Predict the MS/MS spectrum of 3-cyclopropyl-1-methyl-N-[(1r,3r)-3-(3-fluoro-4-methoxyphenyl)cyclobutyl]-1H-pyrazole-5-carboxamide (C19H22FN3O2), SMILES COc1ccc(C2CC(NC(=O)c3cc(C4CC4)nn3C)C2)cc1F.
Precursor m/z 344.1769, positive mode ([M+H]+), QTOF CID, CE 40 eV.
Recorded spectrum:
LARGE: [192.1140 / 149.0722 / 123.0923]
MEDIUM: [344.1781 / 179.0882 / 166.0987 / 164.1193 / 164.0829 / 164.0640 / 147.0613 / 139.0564 / 109.0445 / 95.0610]
SMALL: [153.0720 / 148.0688 / 138.0669]
Collision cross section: 198.7
